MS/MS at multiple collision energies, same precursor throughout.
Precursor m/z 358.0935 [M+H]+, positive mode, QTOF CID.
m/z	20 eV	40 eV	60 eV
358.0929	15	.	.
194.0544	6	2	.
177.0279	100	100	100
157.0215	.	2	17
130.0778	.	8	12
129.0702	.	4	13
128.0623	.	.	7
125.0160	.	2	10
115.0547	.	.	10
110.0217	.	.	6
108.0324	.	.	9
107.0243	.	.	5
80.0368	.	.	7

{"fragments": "129.0702 C10H9+", "formula": "C16H15ClF3N3O", "smiles": "O=C(NCC1(c2cccc(Cl)c2)CC1)c1cnn(CC(F)(F)F)c1"}
